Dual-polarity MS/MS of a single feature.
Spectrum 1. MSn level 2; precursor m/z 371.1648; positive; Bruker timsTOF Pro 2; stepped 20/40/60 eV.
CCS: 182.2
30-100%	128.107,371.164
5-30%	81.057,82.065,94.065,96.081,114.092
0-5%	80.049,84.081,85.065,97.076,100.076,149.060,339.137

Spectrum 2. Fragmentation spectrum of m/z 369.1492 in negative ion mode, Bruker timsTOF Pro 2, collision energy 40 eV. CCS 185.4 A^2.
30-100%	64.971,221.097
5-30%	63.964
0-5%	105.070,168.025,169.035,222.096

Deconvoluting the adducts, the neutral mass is 370.1575 from 371.1648 as [M+H]+, 370.1565 from 369.1492 as [M-H]-.
Based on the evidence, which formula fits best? C17H26N2O5S
Fragment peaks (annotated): from the [M-H]- precursor, 168.025 C8H8O2S-; 64.971 HO2S-; 63.964 O2S-
Candidate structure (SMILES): COC1CC(CN(C)S(=O)(=O)c2cc(C(=O)O)c(C)cc2C)N(C)C1
